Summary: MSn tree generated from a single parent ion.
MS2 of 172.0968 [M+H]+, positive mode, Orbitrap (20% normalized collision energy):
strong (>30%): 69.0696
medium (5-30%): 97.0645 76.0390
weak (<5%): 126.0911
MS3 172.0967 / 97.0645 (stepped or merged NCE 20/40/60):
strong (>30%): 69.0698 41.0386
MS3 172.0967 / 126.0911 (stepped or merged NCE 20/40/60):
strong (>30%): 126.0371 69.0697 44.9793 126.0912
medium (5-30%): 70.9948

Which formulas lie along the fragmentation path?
C8H14NO3+, minus C2H5NO2 gives C6H9O+
C8H14NO3+, minus CH2O2 gives C7H12NO+
What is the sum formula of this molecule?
C8H13NO3
What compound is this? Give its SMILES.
O=C(O)CNC(=O)C1CCCC1
Library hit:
2-(cyclopentylformamido)acetic acid
